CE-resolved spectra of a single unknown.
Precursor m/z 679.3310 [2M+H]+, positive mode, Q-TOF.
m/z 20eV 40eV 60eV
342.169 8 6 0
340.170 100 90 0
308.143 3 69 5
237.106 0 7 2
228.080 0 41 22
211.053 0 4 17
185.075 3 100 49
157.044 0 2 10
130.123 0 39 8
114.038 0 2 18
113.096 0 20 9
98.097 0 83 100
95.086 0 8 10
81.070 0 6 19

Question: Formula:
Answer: C16H25N3O3S
Question: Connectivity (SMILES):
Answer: CCNC(=O)c1cc(NC(=O)NCC2(CCOC)CC2)c(C)s1
